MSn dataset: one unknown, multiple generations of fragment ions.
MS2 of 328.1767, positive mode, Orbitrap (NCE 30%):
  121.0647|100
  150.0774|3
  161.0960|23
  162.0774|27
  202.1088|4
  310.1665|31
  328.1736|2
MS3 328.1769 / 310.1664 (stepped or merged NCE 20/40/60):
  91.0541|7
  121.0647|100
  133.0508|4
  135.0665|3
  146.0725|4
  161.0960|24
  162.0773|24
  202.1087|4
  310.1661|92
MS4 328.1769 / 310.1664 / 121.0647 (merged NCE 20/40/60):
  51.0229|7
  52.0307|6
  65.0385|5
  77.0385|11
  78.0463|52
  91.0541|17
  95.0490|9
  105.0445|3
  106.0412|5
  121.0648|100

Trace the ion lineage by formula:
C17H22N5O2+, minus H2O gives C17H20N5O+, minus C9H11N5 gives C8H9O+
ADDUCT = [M+H]+
FORMULA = C17H21N5O2
SMILES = COc1ccc(CC(C)(O)CNc2ncnc3c2ncn3C)cc1
